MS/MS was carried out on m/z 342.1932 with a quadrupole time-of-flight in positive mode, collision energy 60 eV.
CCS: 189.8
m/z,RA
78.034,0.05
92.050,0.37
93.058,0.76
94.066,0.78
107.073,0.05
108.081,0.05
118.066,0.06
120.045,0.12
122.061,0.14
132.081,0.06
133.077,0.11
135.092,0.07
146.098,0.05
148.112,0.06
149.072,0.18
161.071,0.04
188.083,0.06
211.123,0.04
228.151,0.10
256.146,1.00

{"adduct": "[M+H]+", "formula": "C18H23N5O2", "precursor_ion": "C18H24N5O2+", "fragments": "94.066 C6H8N+, 93.058 C6H7N+, 92.050 C6H6N+", "smiles": "Cc1cc(C(=O)N2CC(c3nc(COC)n[nH]3)C(C3CC3)C2)ccn1"}
